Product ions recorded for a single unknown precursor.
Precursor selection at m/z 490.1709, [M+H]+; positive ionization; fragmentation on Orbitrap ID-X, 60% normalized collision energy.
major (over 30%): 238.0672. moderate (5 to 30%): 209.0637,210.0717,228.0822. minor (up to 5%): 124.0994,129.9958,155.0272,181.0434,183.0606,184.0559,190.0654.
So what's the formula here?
C26H24FN5O2S
Structure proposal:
O=C(c1ccc2c(ccn2-c2ccc(F)cc2)c1)N1CC(N2CCN(C(=O)c3nccs3)CC2)C1
